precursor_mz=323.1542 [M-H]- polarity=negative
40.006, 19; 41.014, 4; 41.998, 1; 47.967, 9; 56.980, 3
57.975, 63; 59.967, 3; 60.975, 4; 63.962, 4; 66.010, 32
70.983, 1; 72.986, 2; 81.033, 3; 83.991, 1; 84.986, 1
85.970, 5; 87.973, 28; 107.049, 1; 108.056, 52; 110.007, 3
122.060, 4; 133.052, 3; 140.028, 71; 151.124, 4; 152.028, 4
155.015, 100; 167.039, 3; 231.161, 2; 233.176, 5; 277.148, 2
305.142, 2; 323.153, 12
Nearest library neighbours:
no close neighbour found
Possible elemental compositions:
C14H26ClFN2O3 (-0.4 ppm), C10H25ClN8S (+1.0 ppm), C15H24N4O2S (-1.6 ppm); 13 CHNOPSFCl formulas within 5 ppm
Which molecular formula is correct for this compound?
C15H24N4O2S
Interpreted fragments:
155.015 C5H5N3OS-, 152.028 C6H6N3S-, 140.028 C5H6N3S-, 108.056 C5H6N3-, 85.970 C2NOS-, 66.010 C2N3-, 57.975 CNS-, 47.967 OS-
Canonical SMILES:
CC1CCCC(NC(=O)C[S+]([O-])c2n[nH]c(C3CC3)n2)C1C
Instrument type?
Orbitrap ID-X, MSn scans merged into one pseudo-MS2
Energy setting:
NCE 20/30/40/60 merged
